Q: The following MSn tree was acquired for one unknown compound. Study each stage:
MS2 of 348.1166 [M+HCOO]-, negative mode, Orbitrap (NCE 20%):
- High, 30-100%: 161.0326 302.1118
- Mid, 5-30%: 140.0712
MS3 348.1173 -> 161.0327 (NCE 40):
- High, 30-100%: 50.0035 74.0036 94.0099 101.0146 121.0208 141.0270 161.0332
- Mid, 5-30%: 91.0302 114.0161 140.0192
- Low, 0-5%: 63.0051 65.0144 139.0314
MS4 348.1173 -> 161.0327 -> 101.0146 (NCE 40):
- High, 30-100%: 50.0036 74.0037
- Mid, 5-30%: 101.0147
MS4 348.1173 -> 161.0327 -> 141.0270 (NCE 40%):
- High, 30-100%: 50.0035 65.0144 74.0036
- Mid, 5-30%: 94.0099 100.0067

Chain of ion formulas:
C14H17F3N3O4- -(C8H13NO4)-> C6H4F3N2- -(F3H3)-> C6HN2-
C14H17F3N3O4- -(C8H13NO4)-> C6H4F3N2- -(FH)-> C6H3F2N2-
{"formula": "C13H16F3N3O2", "smiles": "O=C(Nc1ccc(C(F)(F)F)nc1)NC1(CO)CCCC1"}
